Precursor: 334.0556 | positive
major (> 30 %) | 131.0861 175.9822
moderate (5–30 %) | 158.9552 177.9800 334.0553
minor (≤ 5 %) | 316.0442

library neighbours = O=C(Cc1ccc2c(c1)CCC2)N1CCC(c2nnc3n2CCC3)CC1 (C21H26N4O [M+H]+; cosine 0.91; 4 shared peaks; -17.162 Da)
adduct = [M+H]+
formula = C15H16BrN3O
smiles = O=C(NCc1[nH]ncc1Br)C1CCc2ccccc2C1
instrument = Bruker timsTOF Pro 2
collision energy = 20 eV
ccs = 166.4
